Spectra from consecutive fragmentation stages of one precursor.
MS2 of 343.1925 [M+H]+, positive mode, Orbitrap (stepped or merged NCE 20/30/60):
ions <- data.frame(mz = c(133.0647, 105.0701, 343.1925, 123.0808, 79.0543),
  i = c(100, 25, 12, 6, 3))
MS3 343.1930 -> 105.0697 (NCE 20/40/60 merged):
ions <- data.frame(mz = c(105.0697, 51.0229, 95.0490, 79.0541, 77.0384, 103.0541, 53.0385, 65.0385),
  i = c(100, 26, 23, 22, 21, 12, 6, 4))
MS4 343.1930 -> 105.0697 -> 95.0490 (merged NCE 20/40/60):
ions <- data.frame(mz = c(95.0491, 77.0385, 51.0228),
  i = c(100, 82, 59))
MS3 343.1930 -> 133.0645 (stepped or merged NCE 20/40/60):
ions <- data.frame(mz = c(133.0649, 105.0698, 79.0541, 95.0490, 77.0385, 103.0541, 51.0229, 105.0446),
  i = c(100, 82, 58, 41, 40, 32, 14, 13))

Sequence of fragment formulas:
C19H24FN4O+ -(C11H15FN4O)-> C8H9+
C19H24FN4O+ -(C10H15FN4)-> C9H9O+
{"formula": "C19H23FN4O", "smiles": "Cc1ccc(C(=O)NCC2CCN(c3ncc(F)cn3)CC2)c(C)c1"}
